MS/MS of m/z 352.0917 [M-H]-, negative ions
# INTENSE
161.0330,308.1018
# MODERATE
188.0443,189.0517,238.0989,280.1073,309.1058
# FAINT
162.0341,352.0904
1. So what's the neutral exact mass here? 353.0987
2. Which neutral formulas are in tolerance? C16H14F3N3O3 (+0.7 ppm), C12H21FN3O4PS (+4.3 ppm), C15H19ClF3NO3 (-4.5 ppm), C15H22Cl2FNO3 (+8.2 ppm); 97 CHNOPSFCl formulas within 10 ppm
3. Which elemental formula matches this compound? C16H14F3N3O3
4. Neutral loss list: CO2 (carbon dioxide) to 308.1018
5. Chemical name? (2R)-2-{[6-methyl-2-(trifluoromethyl)pyrimidin-4-yl]formamido}-3-phenylpropanoic acid
6. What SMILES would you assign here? Cc1cc(C(=O)NC(Cc2ccccc2)C(=O)O)nc(C(F)(F)F)n1
7. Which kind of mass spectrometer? Bruker timsTOF Pro 2
8. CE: 20 eV
9. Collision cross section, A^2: 180.9
